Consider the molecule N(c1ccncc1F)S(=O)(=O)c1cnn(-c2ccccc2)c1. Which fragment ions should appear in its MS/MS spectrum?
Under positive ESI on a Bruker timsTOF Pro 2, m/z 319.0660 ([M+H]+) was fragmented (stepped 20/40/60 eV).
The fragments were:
319.0666 100
115.0546 45
155.0307 45
104.0498 42
92.0499 37
77.0389 21
127.0358 18
174.9974 16
Collision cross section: 177.5
